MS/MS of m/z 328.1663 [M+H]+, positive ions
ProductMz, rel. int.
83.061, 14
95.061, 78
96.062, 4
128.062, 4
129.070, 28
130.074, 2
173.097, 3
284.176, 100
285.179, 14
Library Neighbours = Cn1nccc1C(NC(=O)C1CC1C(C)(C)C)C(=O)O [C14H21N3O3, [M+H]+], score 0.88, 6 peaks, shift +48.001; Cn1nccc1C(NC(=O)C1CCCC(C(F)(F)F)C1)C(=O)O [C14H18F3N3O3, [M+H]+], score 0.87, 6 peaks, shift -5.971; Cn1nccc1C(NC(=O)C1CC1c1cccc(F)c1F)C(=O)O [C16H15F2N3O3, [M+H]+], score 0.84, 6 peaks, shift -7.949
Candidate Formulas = C18H21N3O3 (+2.2 ppm), C16H26NO4P (-2.8 ppm), C18H24ClF2N (+7.6 ppm); 36 CHNOPSFCl formulas within 10 ppm
Formula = C18H21N3O3
Smiles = c12ccccc1CC(CC(=O)NC(C(=O)O)c1ccnn1C)CC2
Instrument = Bruker timsTOF Pro 2
Collision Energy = 20/40/60 eV combined
Ccs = 178.0
